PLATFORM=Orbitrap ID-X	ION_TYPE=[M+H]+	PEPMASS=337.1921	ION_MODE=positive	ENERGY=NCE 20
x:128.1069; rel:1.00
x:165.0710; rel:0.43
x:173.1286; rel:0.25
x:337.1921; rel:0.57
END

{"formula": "C18H25FN2O3", "smiles": "CC(C)(C(=O)NC1CCCOc2cc(F)ccc21)N1CCOCC1"}
